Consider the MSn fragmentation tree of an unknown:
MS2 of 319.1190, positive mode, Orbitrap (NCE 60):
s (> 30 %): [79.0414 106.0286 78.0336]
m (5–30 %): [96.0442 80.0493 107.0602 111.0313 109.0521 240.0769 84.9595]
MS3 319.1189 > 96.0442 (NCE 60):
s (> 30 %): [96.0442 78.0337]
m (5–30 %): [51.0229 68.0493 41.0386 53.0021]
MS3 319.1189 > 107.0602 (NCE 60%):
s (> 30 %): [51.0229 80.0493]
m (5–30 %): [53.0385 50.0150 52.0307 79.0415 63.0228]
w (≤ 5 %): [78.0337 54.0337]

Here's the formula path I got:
C18H15N4O2+ -(C12H8N2O2)-> C6H7N2+
adduct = [M+H]+
formula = C18H14N4O2
smiles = O=C(Nc1ccccc1NC(=O)c1ccncc1)c1ccncc1
